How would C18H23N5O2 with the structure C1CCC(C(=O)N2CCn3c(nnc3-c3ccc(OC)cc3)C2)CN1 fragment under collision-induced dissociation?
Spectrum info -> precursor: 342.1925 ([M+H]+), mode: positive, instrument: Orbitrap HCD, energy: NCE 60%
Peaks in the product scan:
44.049   9% "C2H6N+" / 56.049   35% "C3H6N+" / 84.081   100% "C5H10N+" / 112.076   5% "C6H10NO+" / 134.060   16% "C8H8NO+" / 188.082   31% "C10H10N3O+" / 206.093   18% / 231.124   64% "C12H15N4O+"
